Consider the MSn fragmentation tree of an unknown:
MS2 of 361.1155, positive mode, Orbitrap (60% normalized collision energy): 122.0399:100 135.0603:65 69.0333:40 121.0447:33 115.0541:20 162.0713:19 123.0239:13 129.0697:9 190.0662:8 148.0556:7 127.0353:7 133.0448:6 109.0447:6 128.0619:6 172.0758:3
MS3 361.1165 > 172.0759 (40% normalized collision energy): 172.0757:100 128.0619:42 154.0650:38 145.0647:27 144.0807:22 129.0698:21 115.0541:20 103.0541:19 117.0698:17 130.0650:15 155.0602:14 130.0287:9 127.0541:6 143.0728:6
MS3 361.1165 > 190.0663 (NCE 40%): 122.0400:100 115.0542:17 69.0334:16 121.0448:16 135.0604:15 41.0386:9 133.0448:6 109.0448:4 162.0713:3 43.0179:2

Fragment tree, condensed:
C19H16F3N2O2+ -(C8H6F3NO)-> C11H10NO+
C19H16F3N2O2+ -(C8H7F2NO)-> C11H9FNO+
Adduct	[M+H]+
Formula	C19H15F3N2O2
Name	2,2-difluoro-N-{2-[2-(4-fluorophenyl)-1,3-oxazol-4-yl]ethyl}-2-phenylacetamide
Smiles	c1(CCNC(=O)C(F)(F)c2ccccc2)coc(-c2ccc(F)cc2)n1
